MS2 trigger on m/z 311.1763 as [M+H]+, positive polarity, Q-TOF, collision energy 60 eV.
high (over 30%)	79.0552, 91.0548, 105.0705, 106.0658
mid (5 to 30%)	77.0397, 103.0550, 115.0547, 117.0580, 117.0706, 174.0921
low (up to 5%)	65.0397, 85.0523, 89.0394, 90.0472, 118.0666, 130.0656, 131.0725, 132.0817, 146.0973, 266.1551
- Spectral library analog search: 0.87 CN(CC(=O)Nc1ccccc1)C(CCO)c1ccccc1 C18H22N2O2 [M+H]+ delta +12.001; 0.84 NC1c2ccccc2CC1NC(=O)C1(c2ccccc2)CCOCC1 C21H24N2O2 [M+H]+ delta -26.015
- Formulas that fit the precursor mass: C16H23FN2O3 (-0.8 ppm), C19H22N2O2 (+2.9 ppm), C9H20F2N8O2 (+4.2 ppm); 25 CHNOPSFCl formulas within 10 ppm
- What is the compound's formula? C19H22N2O2
- Assign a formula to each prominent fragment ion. 106.0658 C7H8N+; 105.0705 C8H9+; 91.0548 C7H7+; 79.0552 C6H7+; 77.0397 C6H5+
- Proposed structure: NC(C(=O)N1CCOC(Cc2ccccc2)C1)c1ccccc1
